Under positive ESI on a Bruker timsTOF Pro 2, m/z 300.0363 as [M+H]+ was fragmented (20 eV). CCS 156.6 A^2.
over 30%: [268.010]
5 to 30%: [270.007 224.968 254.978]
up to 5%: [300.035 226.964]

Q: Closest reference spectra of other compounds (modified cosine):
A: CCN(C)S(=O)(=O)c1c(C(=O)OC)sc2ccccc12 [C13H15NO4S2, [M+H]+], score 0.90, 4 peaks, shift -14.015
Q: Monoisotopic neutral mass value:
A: 299.0286
Q: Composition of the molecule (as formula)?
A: C12H13NO4S2
Q: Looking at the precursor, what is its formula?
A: C12H14NO4S2+
Q: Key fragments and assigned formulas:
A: 268.010 C11H10NO3S2+; 254.978 C10H7O4S2+; 224.968 C9H5O3S2+
Q: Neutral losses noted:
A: CH4O (methanol) to 268.010, C2H7N (dimethylamine or ethylamine) to 254.978
Q: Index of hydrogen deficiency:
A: 7
Q: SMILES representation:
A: COC(=O)c1sc2ccccc2c1S(=O)(=O)N(C)C
Q: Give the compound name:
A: methyl 3-(dimethylsulfamoyl)-1-benzothiophene-2-carboxylate
